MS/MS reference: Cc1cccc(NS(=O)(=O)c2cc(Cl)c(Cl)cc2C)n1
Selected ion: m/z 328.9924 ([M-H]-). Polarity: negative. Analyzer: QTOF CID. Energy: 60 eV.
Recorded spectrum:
peaks = {
    107.0622: (100, "C6H7N2-"),
    91.0310: (74, "C5H3N2-"),
    176.9327: (14, "C6H3Cl2S-"),
    204.9289: (11, "C7H3Cl2OS-"),
    206.9216: 3,
    90.0358: (3, "C6H4N-")
}
Collision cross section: 166.8
